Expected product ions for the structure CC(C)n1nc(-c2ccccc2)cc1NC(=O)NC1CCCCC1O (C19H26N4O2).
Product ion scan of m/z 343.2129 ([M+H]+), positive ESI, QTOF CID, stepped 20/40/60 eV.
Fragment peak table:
major (above 30% of base peak): [160.0879 [C9H10N3+] / 186.0671 [C10H8N3O+] / 228.1139 [C13H14N3O+] / 343.2128 [C19H27N4O2+]]
moderate (5-30%): [81.0708 [C6H9+] / 98.0971 [C6H12N+] / 116.1079 [C6H14NO+] / 118.0659 / 143.0611 [C9H7N2+] / 202.1347 [C12H16N3+] / 301.1668 [C16H21N4O2+]]
minor (below 5%): [77.0392 [C6H5+] / 91.0546 / 116.0502 / 203.0938 [C10H11N4O+] / 283.1552 [C16H19N4O+]]
